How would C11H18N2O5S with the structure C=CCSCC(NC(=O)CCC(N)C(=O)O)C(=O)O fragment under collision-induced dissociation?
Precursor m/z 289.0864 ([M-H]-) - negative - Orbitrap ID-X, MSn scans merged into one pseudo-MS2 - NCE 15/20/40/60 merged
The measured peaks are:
strong (>30%): 128.0351 171.0768 73.0114
medium (5-30%): 289.0855 153.0667 127.0874 41.9983 86.0244 271.0749 160.0429 74.0246 41.0031 215.0664
weak (<5%): 84.0453 127.0513 82.0297 179.0458
